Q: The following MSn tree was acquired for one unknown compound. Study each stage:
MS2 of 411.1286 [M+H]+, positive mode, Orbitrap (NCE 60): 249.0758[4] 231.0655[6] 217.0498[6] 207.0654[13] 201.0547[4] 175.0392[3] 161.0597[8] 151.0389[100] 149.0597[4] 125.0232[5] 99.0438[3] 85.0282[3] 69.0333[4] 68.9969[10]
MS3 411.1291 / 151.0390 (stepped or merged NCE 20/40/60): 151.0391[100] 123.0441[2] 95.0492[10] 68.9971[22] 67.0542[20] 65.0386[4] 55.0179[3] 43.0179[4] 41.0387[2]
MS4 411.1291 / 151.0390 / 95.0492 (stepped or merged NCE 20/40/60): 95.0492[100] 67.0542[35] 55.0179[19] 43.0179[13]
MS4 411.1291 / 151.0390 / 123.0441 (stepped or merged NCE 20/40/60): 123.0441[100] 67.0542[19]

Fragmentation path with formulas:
C19H23O10+, minus C11H16O7 gives C8H7O3+, minus C2O2 gives C6H7O+
C19H23O10+, minus C11H16O7 gives C8H7O3+, minus CO gives C7H7O2+
formula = C19H22O10
class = Carbohydrates and carbohydrate conjugates
np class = Polyketides > Cyclic polyketides
name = Aloenin
smiles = COc1cc(-c2c(C)cc(O)cc2OC2OC(CO)C(O)C(O)C2O)oc(=O)c1
main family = Asphodelaceae
